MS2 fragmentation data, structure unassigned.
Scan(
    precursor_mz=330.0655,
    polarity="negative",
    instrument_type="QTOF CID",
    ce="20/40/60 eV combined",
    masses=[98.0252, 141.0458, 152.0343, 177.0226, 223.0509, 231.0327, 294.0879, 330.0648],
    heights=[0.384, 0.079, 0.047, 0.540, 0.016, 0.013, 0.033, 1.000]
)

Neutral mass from [M-H]-: 330.0655 + 1.0073 = 331.0728 Da.
Elemental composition C16H14ClN3O3 (+1.2 ppm, RDBE 11), picked from 75 formulas within 10 ppm.
What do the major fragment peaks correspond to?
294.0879 C16H12N3O3-, loss of hydrogen chloride (ClH)
177.0226 C9H6ClN2-, loss of C7H7NO3
152.0343 C7H6NO3-, loss of C9H7ClN2
141.0458 C9H5N2-, loss of C7H8ClNO3
98.0252 C4H4NO2-, loss of C12H9ClN2O
Compound: N1(C(C)C(=O)Nc2cc(Cl)c3ccccc3n2)C(=O)CCC1=O; Formula: C16H14ClN3O3
